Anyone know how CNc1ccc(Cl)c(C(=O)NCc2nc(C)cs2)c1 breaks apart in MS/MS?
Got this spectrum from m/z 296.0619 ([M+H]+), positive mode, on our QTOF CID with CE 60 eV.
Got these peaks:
72.004:4 72.985:22 77.039:46[C6H5+] 99.000:100 104.050:43[C7H6N+] 105.058:52[C7H7N+] 111.000:7[C6H4Cl+] 112.008:7[C6H5Cl+] 112.023:5[C5H6NS+] 113.016:23[C6H6Cl+] 125.003:6 140.027:43[C7H7ClN+]
